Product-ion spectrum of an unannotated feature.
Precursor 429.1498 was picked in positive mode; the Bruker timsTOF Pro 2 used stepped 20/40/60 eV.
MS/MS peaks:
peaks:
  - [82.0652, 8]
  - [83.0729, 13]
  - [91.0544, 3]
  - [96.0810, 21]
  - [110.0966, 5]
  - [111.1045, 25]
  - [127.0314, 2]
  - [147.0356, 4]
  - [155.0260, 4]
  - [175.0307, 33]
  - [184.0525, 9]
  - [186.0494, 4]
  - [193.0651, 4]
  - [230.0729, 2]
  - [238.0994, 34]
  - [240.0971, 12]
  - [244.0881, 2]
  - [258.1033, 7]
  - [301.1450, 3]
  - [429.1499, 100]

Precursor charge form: [M+H]+
What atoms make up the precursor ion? C22H23ClFN4O2+
What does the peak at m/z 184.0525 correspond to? C9H11ClNO+
Determine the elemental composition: C22H22ClFN4O2
Sum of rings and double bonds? 13
Does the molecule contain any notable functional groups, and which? amide, tertiary amine, benzene ring, piperidine, aryl fluoride, aryl chloride
Top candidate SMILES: c12cc(F)c(C(=O)NC3CCN(CCOc4ccc(Cl)cc4)CC3)cc1nccn2
